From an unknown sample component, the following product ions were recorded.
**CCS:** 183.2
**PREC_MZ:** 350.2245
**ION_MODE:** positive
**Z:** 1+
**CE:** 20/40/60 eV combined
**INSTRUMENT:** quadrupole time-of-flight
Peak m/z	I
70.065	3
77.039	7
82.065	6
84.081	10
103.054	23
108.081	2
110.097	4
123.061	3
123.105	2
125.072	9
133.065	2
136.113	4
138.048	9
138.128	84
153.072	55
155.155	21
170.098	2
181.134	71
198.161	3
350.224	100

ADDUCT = [M+H]+
NEUTRAL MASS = 349.2166
PRECURSOR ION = C19H29FN3O2+
FRAGMENTS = 181.134 C10H17N2O+, 155.155 C9H19N2+, 153.072 C9H10FO+, 138.128 C9H16N+, 103.054 C8H7+, 84.081 C5H10N+, 82.065 C5H8N+, 77.039 C6H5+
DIAGNOSTIC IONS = 84.081 = tetrahydropyridinium (piperidine type), 77.039 = phenyl
FORMULA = C19H28FN3O2
RDBE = 7
GROUPS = methoxy, tertiary amine, urea, benzene ring, piperidine, aryl fluoride
SMILES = C=C(C)CN1CCC(NC(=O)NC(C)c2c(F)cccc2OC)CC1
NAME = 3-[1-(2-fluoro-6-methoxyphenyl)ethyl]-1-[1-(2-methylprop-2-en-1-yl)piperidin-4-yl]urea
